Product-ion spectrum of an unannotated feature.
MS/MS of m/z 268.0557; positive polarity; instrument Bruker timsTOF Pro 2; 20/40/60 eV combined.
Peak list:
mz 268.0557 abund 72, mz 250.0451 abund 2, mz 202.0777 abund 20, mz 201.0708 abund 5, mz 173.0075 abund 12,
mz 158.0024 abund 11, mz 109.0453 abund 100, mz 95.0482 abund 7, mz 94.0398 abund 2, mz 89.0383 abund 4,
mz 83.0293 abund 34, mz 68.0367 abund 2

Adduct [M+H]+ -> M = 268.0557 - 1.0073 = 267.0484 Da
Accurate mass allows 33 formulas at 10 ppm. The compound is C11H10FN3O2S (+2.4 ppm, 8 rings plus double bonds).
Fragment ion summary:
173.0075 C7H6FO2S+, loss of C4H5N3
158.0024 C4H4N3O2S+, loss of C7H7F
109.0453 C7H6F+, loss of C4H5N3O2S; fluorobenzyl
89.0383 C7H5+, loss of C4H6FN3O2S
This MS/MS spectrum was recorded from Cc1c(F)cccc1S(=O)(=O)Nc1ncccn1, which has the formula C11H10FN3O2S.
